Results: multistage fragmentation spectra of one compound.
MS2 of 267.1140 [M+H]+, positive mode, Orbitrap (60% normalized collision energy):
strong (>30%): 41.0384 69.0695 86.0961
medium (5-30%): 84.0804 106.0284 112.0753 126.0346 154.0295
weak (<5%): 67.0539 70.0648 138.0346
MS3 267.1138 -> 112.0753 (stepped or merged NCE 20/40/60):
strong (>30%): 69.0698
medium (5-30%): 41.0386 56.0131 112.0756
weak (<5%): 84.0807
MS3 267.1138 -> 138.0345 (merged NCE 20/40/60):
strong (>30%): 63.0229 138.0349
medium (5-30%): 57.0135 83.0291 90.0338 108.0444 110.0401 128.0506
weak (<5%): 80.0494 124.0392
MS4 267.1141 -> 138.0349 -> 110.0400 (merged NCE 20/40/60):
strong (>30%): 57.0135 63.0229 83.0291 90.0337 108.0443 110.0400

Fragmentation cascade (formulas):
C13H16FN2O3+ -(C7H6FNO2)-> C6H10NO+
C13H16FN2O3+ -(C6H11NO2)-> C7H5FNO+ -(CO)-> C6H5FN+
Formula	C13H15FN2O3
Name	3-fluoro-4-[(piperidine-1-carbonyl)amino]benzoic acid
Smiles	O=C(O)c1ccc(NC(=O)N2CCCCC2)c(F)c1
